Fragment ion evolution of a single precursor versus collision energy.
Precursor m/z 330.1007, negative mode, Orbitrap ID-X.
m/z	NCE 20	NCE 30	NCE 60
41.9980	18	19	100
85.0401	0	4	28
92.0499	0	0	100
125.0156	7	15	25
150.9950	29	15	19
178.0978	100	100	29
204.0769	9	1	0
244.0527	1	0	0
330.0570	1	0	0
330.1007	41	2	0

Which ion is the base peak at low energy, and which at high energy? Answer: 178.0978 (C9H12N3O-) and 92.0499 (C6H6N-), respectively.
What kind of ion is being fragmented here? [M-H]-
Interpreted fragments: 178.0978 C9H12N3O-, 150.9950 C8H4ClO-, 92.0499 C6H6N-, 85.0401 C3H5N2O-, 41.9980 CNO-
Formula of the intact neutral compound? C17H18ClN3O2
2D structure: Cc1ccc(C(=O)NCCNC(=O)Cc2ccc(Cl)cc2)cn1
